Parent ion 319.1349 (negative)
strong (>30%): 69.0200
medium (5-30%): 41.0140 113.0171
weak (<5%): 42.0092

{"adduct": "[M-H]-", "neutral_mass": "320.1419", "formula": "C14H20N6OS", "smiles": "Cc1cnc(NC(=O)CC2(Cn3cnnn3)CCCCC2)s1", "instrument": "Orbitrap ID-X", "collision_energy": "NCE 60%"}
